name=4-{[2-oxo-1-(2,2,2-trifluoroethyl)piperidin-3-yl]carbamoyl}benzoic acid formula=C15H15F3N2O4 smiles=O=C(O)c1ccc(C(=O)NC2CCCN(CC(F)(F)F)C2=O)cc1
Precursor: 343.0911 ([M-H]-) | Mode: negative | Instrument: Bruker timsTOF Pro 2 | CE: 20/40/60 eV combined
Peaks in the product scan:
(106.043, 4)
(119.037, 4)
(127.039, 4)
(145.029, 3)
(153.047, 4)
(180.063, 4)
(183.055, 5)
(189.047, 5)
(195.095, 13)
(239.081, 16)
(259.088, 7)
(279.095, 48)
(299.101, 50)
(343.090, 100)
CCS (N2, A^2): 206.1
